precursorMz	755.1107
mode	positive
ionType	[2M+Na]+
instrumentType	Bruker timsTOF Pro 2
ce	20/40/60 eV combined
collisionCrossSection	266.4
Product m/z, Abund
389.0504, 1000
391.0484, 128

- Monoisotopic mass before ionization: 366.0609
- Best-fit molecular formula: C18H14N4OS2
